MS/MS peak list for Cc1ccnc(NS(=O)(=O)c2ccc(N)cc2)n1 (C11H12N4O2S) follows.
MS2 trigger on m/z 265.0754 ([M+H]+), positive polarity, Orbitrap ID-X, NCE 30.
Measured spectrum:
moz = [156.012, 110.071, 108.044, 190.028, 92.050, 265.076, 172.018, 199.098, 94.065, 79.021];
int = [100, 62, 52, 48, 42, 14, 11, 10, 6, 4];
assignment = ["C6H6NO2S+", "C5H8N3+", "", "", "C6H6N+", "C11H13N4O2S+", "C5H6N3O2S+", "", "C6H8N+", ""]
